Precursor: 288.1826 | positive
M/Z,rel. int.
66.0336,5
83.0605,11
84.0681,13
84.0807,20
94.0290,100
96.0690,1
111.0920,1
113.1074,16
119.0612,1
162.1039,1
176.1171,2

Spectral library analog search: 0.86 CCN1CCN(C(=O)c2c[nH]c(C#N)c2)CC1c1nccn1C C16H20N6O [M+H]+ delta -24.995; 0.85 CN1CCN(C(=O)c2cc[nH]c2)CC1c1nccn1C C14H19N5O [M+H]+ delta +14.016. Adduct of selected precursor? [M+H]+. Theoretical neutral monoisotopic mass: 287.1746. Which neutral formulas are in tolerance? C7H23ClFN9 (+1.5 ppm), C12H22FN5O2 (-1.5 ppm), C15H21N5O (+2.5 ppm), C15H29NS2 (+4.1 ppm), C10H21F4N5 (+7.0 ppm); 10 CHNOPSFCl formulas within 10 ppm. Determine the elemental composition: C15H21N5O. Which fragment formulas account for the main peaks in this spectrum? 113.1074 C6H13N2+; 94.0290 C5H4NO+; 84.0807 C5H10N+; 84.0681 C4H8N2+; 83.0605 C4H7N2+; 66.0336 C4H4N+. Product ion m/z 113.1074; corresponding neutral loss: C9H9N3O. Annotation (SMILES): CCN1CCN(C(=O)c2cc[nH]c2)CC1c1nccn1C. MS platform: Bruker timsTOF Pro 2. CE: 60 eV. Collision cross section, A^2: 163.5.
